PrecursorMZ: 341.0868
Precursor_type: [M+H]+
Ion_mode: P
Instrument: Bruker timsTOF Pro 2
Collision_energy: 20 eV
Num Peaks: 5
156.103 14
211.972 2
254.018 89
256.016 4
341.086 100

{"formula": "C15H21BrN2O2", "precursor_ion": "C15H22BrN2O2+", "fragments": "254.018 C11H13BrNO+, 156.103 C8H14NO2+", "rdbe": "6", "smiles": "Cc1cc(Br)ccc1NC(=O)CCCN1CCOCC1"}
